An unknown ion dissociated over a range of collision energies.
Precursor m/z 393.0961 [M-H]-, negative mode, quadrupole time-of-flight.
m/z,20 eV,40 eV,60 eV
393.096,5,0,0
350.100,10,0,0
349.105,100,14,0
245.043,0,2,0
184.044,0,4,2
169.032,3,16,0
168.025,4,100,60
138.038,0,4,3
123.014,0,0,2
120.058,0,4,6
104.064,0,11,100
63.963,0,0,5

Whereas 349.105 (C17H21N2O2S2-) is the most intense fragment under gentle conditions, 104.064 (C8H8-) prevails under harsh ones.
Question: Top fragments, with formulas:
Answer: 349.105 C17H21N2O2S2-; 168.025 C8H8O2S-; 104.064 C8H8-
Question: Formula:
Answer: C18H22N2O4S2
Question: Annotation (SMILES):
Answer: Cc1ccc(S(=O)(=O)N2CCN(Cc3csc(C(=O)O)c3)CC2)cc1C
